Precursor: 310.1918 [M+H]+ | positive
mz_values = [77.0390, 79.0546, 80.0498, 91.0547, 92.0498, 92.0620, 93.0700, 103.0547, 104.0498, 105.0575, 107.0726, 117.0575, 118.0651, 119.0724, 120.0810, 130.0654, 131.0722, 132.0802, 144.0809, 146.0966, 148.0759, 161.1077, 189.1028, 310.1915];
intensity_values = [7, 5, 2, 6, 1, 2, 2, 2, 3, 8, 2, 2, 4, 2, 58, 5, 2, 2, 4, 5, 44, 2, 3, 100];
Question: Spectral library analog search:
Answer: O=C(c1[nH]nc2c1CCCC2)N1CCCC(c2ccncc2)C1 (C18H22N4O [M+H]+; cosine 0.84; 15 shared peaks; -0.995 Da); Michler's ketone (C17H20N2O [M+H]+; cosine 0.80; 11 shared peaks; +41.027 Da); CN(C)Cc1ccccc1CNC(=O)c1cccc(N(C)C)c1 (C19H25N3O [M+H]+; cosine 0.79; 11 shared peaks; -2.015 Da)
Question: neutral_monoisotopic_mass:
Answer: 309.1841
Question: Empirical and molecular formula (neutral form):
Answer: C19H23N3O
Question: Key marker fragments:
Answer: 77.0390 = phenyl
Question: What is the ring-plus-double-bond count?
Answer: 10
Question: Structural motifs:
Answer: amide, aniline nitrogen, benzene ring, pyridine, piperidine
Question: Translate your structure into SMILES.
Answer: CN(C)c1cccc(C(=O)N2CCC(c3ccncc3)CC2)c1
Question: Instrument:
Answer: Bruker timsTOF Pro 2
Question: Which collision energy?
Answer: 20/40/60 eV combined
Question: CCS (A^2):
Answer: 181.8
